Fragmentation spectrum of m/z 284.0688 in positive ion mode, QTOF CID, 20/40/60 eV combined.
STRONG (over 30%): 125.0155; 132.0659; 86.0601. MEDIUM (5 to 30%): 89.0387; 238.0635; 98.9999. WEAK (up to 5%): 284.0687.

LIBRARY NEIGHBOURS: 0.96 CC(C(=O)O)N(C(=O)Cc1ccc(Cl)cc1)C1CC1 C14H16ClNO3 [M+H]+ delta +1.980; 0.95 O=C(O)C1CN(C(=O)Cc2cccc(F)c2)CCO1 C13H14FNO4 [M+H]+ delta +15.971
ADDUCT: [M+H]+
FORMULA: C13H14ClNO4
FRAGMENTS: 132.0659 C5H10NO3+; 125.0155 C7H6Cl+; 86.0601 C4H8NO+
SMILES: O=C(O)C1COCCN1C(=O)Cc1cccc(Cl)c1
